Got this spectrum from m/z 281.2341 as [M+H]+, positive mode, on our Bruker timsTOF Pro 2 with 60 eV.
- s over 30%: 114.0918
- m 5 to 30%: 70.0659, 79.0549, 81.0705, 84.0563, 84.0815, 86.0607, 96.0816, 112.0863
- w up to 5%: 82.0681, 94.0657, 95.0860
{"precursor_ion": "C15H29N4O+", "formula": "C15H28N4O", "rdbe": "4", "smiles": "CCn1c(C)nnc1CN1CCCC1(CO)CC(C)C", "name": "{1-[(4-ethyl-5-methyl-4H-1,2,4-triazol-3-yl)methyl]-2-(2-methylpropyl)pyrrolidin-2-yl}methanol"}
